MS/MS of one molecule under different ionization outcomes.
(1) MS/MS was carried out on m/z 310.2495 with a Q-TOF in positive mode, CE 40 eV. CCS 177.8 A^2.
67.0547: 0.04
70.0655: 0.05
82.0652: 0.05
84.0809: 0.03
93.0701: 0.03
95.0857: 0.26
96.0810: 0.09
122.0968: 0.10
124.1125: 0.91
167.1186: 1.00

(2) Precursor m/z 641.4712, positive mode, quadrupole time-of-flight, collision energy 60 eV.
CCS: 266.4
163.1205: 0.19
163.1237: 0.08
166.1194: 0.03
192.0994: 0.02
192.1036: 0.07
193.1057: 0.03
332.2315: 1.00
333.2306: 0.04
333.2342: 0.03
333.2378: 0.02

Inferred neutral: 309.2422 from 310.2495 as [M+H]+; 309.2410 from 641.4712 as [2M+Na]+
1. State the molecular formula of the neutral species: C17H31N3O2
2. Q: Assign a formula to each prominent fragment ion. from the [M+H]+ precursor, 167.1186 C9H15N2O+; 124.1125 C8H14N+; 122.0968 C8H12N+; 96.0810 C6H10N+; 95.0857 C7H11+
3. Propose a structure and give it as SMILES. COCCC1(CNC(=O)NC2CCN(C3CC3)CC2)CCC1
